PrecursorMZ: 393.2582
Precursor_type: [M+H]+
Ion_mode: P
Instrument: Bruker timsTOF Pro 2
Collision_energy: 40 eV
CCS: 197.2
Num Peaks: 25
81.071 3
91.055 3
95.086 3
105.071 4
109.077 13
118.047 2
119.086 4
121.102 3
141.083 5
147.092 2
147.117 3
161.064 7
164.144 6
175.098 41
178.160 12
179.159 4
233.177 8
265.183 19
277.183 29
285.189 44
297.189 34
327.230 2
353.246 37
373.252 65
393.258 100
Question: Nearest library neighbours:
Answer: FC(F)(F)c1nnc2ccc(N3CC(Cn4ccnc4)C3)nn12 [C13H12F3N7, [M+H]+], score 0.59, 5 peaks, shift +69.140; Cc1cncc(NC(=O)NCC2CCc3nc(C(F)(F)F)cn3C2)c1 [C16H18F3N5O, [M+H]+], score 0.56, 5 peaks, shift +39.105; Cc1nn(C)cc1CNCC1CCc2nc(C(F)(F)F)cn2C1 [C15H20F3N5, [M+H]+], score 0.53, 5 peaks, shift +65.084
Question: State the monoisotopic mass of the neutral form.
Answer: 392.2500
Question: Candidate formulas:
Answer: C30H32 (+1.3 ppm), C20H30F2N6 (+2.4 ppm), C18H32N8S (+9.8 ppm); 36 CHNOPSFCl formulas within 10 ppm
Question: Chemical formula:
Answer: C20H30F2N6
Question: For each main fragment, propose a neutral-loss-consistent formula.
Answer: 373.252 C20H30FN6+; 353.246 C20H29N6+; 297.189 C15H23F2N4+; 285.189 C14H23F2N4+; 175.098 C9H11N4+
Question: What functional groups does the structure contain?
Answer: piperidine; pyrazole
Question: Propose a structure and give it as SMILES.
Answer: Cc1cc(C)n(Cc2nnc(N3CCC4(CCCCC4)CC3)n2CC(F)F)n1
